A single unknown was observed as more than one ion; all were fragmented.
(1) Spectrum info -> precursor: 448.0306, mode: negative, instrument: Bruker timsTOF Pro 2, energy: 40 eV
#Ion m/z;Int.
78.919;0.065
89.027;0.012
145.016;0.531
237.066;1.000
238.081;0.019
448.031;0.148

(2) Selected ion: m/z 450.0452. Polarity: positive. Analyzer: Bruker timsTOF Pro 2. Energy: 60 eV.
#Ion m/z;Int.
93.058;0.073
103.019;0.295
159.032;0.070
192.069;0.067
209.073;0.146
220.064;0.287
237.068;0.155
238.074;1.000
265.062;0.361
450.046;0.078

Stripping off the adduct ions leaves 449.0379 from 448.0306 as [M-H]-, 449.0379 from 450.0452 as [M+H]+.
- Proposed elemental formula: C22H16BrN3O3
- Major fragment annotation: from the [M-H]- precursor, 237.066 C14H9N2O2-; 145.016 C8H3NO2-; 78.919 Br-
- Suggested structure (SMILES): c12ccc(C(=O)Nc3ccc(Br)c(C)c3)cc1C(=O)N(Cc1ccncc1)C2=O
